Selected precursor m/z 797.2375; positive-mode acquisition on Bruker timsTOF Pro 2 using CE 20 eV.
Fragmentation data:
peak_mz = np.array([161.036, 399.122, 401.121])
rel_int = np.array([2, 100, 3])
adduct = [2M+H]+
formula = C20H19ClN4O3
smiles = c1cc(Cl)ccc1C(=O)N1CCCN(C(=O)c2ccc3[nH]c(=O)[nH]c3c2)CC1
